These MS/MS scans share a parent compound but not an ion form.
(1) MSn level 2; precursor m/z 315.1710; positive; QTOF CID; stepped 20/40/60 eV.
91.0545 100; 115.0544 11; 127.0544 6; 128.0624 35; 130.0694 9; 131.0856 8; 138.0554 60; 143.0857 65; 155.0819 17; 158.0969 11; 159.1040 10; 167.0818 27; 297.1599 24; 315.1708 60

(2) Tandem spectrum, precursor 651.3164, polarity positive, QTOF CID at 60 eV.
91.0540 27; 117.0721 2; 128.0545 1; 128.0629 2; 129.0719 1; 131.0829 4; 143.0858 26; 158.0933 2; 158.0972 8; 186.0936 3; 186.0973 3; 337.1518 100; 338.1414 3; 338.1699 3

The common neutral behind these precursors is 314.1637 from 315.1710 as [M+H]+, 314.1636 from 651.3164 as [2M+Na]+.
Based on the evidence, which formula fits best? C18H22N2O3. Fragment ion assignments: from the [M+H]+ precursor, 167.0818 C8H11N2O2+, 143.0857 C11H11+, 138.0554 C7H8NO2+, 128.0624 C10H8+, 91.0545 C7H7+. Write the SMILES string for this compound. CC(C)c1cc(C(=O)N2CCC(CO)(c3ccccc3)C2)no1.
